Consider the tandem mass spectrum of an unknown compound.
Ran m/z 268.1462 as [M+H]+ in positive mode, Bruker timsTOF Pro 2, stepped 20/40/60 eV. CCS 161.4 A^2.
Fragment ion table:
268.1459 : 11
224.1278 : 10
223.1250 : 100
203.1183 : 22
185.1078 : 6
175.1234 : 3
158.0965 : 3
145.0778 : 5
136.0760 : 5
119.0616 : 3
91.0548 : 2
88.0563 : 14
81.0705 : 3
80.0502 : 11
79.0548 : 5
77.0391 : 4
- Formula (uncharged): C13H18FN3O2
- Structural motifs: amide, tertiary amine, pyrrolidine
- Annotated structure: NC(=O)C1CC(F)CN1Cc1noc2c1CCCC2
